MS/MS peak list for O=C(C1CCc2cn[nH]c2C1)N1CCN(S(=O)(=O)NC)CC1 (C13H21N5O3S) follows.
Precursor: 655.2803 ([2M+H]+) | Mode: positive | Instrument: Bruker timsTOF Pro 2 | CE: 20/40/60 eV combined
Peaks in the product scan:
87.091 -- 4
121.077 -- 27
149.070 -- 3
235.156 -- 58
328.143 -- 100
